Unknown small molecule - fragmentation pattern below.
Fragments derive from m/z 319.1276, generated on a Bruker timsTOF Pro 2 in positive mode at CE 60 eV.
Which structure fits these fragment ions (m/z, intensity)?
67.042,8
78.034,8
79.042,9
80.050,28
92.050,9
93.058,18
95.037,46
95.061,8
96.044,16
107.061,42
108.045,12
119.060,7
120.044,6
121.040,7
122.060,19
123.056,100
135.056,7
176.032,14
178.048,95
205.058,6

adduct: [M+H]+
formula: C14H17F3N2O3
smiles: O=C(NCc1ccncc1OCC(F)(F)F)C1CCCOC1
